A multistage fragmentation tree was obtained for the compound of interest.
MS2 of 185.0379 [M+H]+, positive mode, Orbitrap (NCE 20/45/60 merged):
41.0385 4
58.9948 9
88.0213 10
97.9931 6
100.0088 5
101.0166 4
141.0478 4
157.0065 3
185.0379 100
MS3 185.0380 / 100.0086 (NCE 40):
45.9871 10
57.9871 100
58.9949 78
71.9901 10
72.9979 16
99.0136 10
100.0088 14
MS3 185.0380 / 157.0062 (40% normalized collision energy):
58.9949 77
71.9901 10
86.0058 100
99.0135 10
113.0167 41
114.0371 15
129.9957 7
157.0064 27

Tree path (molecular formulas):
C7H9N2O2S+, minus C4H5O2 gives C3H4N2S+
C7H9N2O2S+, minus C2H4 gives C5H5N2O2S+
Identify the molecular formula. C7H8N2O2S
Inferred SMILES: OC(=O)c1cnc(NC2CC2)s1
